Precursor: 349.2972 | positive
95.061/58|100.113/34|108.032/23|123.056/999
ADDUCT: [M+H]+
NEUTRAL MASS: 348.2889
CANDIDATE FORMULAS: C17H37FN4O2 (-0.4 ppm), C19H41ClN2O (-2.3 ppm), C20H36N4O (+2.9 ppm), C19H40O5 (+6.7 ppm), C17H40N4OS (-6.8 ppm); 7 CHNOPSFCl formulas within 10 ppm
FORMULA: C20H36N4O
GROUPS: amide, tertiary amine, piperidine, pyrazole
SMILES: CCc1c(C(=O)NCC(C)(C)N2CCCC(C)C2)cnn1C(C)(C)C
INSTRUMENT: Bruker timsTOF Pro 2
COLLISION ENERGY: 60 eV
CCS: 191.0
